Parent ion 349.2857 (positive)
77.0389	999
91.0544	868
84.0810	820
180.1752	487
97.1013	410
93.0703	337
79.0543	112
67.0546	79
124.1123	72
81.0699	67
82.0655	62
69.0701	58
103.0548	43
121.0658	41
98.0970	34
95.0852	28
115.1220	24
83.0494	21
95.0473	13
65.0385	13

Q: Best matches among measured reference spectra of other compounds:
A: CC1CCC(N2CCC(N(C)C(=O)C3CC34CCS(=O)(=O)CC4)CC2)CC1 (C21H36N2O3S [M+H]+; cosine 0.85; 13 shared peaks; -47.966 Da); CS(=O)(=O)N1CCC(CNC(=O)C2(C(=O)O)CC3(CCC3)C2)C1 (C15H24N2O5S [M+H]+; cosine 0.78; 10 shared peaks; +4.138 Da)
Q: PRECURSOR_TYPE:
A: [M+H]+
Q: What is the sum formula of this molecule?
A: C21H36N2O2
Q: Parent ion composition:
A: C21H37N2O2+
Q: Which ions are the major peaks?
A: 180.1752 C12H22N+, 97.1013 C7H13+, 91.0544 C7H7+, 84.0810 C5H10N+, 77.0389 C6H5+
Q: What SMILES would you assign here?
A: CC1CCC(N2CCC(N(C)C(=O)C3CC34CCOCC4)CC2)CC1
Q: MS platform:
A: Bruker timsTOF Pro 2
Q: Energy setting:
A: 60 eV
Q: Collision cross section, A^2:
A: 190.2
